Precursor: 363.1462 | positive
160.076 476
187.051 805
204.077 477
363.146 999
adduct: [M+H]+
neutral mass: 362.1379
candidate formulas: C13H18N10OS (+1.0 ppm), C10H25ClFN6O3P (-2.5 ppm), C20H18N4O3 (+2.9 ppm), C10H16F2N10O3 (+4.0 ppm), C13H27FO8S (-5.9 ppm); 96 CHNOPSFCl formulas within 10 ppm
formula: C20H18N4O3
groups: amide; lactam; benzene ring; pyridine
smiles: Cc1onc(-c2ccccn2)c1C(=O)NC1CC(=O)N(c2ccccc2)C1
instrument: Bruker timsTOF Pro 2
collision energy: 20 eV
ccs: 188.7
